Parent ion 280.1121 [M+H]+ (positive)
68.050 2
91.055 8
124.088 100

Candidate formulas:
C21H13N (+0.1 ppm), C13H17N3O2S (+2.4 ppm), C11H22NO3PS (-3.5 ppm); 24 CHNOPSFCl formulas within 10 ppm
Formula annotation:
C13H17N3O2S
Ion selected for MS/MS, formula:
C13H18N3O2S+
Annotate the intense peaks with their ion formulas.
124.088 C6H10N3+, 91.055 C7H7+
Informative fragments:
91.055 = benzyl/tropylium
SMILES:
CCc1nnc(CS(=O)(=O)Cc2ccccc2)n1C
Which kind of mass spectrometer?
Bruker timsTOF Pro 2
Collision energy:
60 eV
Collision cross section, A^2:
162.4
